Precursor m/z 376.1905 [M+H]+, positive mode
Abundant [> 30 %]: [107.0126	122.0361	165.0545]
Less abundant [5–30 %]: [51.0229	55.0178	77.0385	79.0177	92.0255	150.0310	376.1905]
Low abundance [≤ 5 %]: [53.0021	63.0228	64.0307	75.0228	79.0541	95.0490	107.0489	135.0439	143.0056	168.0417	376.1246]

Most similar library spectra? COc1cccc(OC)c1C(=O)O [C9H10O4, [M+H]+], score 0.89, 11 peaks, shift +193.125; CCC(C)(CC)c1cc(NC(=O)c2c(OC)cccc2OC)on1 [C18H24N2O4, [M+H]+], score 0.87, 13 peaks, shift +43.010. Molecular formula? C24H25NO3. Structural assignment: COc1cccc(OC)c1C(=O)NCCC(c1ccccc1)c1ccccc1. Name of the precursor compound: N-(3,3-diphenylpropyl)-2,6-dimethoxybenzamide. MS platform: Orbitrap ID-X, MSn scans merged into one pseudo-MS2. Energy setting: merged NCE 20/30/40/60.
